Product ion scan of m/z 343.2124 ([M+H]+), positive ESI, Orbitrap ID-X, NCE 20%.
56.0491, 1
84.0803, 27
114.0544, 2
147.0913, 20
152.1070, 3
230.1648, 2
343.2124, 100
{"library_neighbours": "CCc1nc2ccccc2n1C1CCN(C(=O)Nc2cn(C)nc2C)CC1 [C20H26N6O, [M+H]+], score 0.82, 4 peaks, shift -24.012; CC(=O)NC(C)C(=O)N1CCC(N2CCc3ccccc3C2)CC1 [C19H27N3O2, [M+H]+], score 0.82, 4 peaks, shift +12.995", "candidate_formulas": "C14H27ClN8 (+1.2 ppm), C19H26N4O2 (-1.3 ppm), C14H26F4N4O (+2.5 ppm), C13H32Cl2N6 (-4.2 ppm); 18 CHNOPSFCl formulas within 5 ppm", "formula": "C19H26N4O2", "diagnostic_ions": "84.0803 = tetrahydropyridinium (piperidine type)", "smiles": "n1c(CC)n(C2CCN(C(=O)C(C)NC(C)=O)CC2)c2ccccc12"}
